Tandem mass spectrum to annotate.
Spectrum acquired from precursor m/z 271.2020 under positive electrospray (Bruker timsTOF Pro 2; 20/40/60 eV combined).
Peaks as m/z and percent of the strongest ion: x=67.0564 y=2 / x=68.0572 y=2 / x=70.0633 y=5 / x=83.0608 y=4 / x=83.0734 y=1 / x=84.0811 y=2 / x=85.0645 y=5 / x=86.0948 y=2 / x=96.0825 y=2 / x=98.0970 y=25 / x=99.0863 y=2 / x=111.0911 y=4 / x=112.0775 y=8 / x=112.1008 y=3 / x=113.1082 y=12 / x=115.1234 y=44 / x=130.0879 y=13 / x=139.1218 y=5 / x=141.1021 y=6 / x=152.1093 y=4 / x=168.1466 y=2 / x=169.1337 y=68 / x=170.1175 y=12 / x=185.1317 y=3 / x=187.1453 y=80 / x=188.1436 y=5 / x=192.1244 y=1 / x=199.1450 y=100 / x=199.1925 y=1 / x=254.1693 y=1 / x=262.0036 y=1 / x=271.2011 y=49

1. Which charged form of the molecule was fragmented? [M+H]+
2. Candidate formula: C14H26N2O3
3. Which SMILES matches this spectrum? CC1CN(C(=O)CCOC2CCOCC2)CC(C)N1
4. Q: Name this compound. 1-(3,5-dimethylpiperazin-1-yl)-3-(oxan-4-yloxy)propan-1-one
